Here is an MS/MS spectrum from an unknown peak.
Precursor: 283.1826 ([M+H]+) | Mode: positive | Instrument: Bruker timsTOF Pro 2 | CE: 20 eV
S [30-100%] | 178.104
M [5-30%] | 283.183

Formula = C15H23FN2O2
Smiles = C1C(NCC(O)C(C)O)CCCN1c1cccc(F)c1
